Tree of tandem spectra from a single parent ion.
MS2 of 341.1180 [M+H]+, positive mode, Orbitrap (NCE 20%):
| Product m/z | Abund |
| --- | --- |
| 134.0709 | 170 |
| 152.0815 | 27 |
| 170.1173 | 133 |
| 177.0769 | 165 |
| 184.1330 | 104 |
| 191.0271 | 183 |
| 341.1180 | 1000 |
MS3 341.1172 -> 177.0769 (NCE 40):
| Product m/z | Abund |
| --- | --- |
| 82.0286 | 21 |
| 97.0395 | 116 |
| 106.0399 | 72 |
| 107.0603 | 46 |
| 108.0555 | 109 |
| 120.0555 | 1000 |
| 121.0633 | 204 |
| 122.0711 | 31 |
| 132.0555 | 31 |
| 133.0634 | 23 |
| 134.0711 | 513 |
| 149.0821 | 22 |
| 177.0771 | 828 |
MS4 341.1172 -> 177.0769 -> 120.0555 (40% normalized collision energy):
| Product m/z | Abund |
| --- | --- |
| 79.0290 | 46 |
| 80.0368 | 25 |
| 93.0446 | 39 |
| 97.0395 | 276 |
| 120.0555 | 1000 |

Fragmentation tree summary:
C16H17N6OS+ -(C8H8N2S)-> C8H9N4O+ -(C2H3NO)-> C6H6N3+
Anyone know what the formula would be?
C16H16N6OS
Proposed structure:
Cc1nc(-n2cccc2)sc1C(=O)N1CC(Nc2ncccn2)C1
